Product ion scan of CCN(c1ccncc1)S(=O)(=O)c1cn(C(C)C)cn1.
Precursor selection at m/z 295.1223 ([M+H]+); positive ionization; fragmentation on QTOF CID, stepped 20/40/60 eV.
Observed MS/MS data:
> 30 %:
107.0609 [C6H7N2+]; 295.1233 [C13H19N4O2S+]
5–30 %:
79.0417 [C5H5N+]; 80.0494 [C5H6N+]; 121.0766 [C7H9N2+]; 267.0915 [C11H15N4O2S+]
≤ 5 %:
95.0611 [C5H7N2+]; 225.0445 [C8H9N4O2S+]
